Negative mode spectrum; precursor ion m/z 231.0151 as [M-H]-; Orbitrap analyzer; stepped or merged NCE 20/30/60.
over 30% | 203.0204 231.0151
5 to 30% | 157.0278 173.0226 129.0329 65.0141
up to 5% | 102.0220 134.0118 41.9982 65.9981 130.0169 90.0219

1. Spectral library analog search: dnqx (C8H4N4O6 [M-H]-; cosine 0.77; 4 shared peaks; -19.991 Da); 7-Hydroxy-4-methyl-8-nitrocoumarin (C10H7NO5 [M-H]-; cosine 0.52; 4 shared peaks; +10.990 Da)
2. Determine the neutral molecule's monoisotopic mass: 232.0233
3. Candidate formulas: C6H8ClF3N2O2 (-1.1 ppm), C7H12ClF2O2P (-3.3 ppm), C9H4N4O4 (-3.8 ppm), C9H7ClF2N2O (+3.8 ppm); 13 CHNOPSFCl formulas within 5 ppm
4. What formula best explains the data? C9H4N4O4
5. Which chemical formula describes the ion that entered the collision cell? C9H3N4O4-
6. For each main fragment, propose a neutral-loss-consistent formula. 203.0204 C8H3N4O3-, 173.0226 C8H3N3O2-, 157.0278 C8H3N3O-, 41.9982 CNO-
7. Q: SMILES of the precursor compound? N#Cc1cc2[nH]c(=O)c(=O)[nH]c2cc1[N+](=O)[O-]
8. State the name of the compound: CNQX
